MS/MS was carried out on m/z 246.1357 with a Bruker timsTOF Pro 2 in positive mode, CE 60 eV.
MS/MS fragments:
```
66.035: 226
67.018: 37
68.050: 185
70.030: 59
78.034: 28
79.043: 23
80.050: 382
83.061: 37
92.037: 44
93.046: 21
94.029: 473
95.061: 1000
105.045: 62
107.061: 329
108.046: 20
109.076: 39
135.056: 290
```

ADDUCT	[M+H]+
FRAGMENTS	135.056 C7H7N2O+; 107.061 C6H7N2+; 95.061 C5H7N2+; 80.050 C5H6N+; 66.035 C4H4N+
FORMULA	C12H15N5O
SMILES	Cc1ncc(C(=O)NCc2c[nH]nc2C)c(C)n1
